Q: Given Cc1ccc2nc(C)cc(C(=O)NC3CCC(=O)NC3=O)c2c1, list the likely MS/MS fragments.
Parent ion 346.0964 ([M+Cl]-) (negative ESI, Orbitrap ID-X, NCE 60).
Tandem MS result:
abundant (over 30%) at m/z 41.998 [CNO-] 82.029 [C4H4NO-] 156.081 [C11H10N-].
less abundant (5 to 30%) at m/z 128.035.
